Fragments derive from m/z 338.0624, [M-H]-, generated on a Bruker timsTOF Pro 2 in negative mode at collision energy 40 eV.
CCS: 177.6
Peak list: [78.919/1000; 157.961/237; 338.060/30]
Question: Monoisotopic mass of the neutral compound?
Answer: 339.0695
Question: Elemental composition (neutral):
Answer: C13H18BrN5O
Question: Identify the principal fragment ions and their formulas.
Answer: 157.961 C5H5BrN-, 78.919 Br-
Question: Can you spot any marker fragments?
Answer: 78.919 = bromide
Question: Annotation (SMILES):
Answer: CC(C)c1nnc(CNC(=O)c2cc(Br)cn2C)n1C
